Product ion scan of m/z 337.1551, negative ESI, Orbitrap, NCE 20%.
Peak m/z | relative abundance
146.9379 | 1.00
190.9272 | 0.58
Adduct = [M+Cl]-
Neutral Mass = 302.1855
Formula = C15H22N6O
